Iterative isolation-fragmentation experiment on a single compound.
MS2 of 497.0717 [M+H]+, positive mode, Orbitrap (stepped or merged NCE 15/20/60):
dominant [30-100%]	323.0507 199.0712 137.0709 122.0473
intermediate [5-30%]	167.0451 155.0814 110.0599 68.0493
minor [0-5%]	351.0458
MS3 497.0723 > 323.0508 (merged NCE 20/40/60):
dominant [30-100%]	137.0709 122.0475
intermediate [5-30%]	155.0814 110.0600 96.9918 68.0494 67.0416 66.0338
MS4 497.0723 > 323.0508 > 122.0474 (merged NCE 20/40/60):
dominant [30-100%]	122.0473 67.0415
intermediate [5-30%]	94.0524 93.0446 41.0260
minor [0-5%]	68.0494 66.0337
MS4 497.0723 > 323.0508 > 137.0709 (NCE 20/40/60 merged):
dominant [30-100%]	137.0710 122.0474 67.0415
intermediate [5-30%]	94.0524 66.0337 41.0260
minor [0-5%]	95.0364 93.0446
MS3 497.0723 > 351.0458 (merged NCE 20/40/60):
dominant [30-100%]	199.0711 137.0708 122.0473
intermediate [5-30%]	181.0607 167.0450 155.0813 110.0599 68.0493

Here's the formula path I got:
C15H19F2N6O7S2+ -(C4H6N4O2S)-> C11H13F2N2O5S+ -(C5H7F2O4S)-> C6H6N2O+
C15H19F2N6O7S2+ -(C3H6N4OS)-> C12H13F2N2O6S+
formula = C15H18F2N6O7S2
class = Organic acids and derivatives > Carboxylic acids and derivatives > Amino acids, peptides, and analogues
smiles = COC1(NC(=O)CSC(F)F)C(=O)N2C(C(=O)O)=C(CSc3nnnn3CCO)COC21
name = Flomoxef
